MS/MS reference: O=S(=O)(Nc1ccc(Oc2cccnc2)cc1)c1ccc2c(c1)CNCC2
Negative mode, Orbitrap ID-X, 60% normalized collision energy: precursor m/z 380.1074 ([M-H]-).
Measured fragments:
m/z | int [%] | ion
---: | ---: | ---:
196.0432 | 100 | C9H10NO2S-
63.9618 | 11 | O2S-
167.0166 | 7 | C8H7O2S-
185.0714 | 5 | C11H9N2O-
184.0637 | 3 | C11H8N2O-
238.1110 | 3 | 
107.0371 | 3 | C6H5NO-
148.0763 | 2 | 
130.0657 | 2 | C9H8N-
